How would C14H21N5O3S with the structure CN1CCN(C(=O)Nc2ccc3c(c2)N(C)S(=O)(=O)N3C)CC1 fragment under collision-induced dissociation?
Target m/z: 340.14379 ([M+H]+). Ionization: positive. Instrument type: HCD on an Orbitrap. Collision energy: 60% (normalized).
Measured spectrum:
44.04932:27[C2H6N+] 58.06483:194[C3H8N+] 99.09129:57[C5H11N2+] 101.10690:999[C5H13N2+]
